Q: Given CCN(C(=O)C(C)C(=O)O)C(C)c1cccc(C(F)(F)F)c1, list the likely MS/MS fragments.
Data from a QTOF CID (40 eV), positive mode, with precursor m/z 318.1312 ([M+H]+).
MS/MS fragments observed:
30-100%: 133.0455 / 153.0519 / 173.0579
5-30%: 128.0713
0-5%: 100.0398
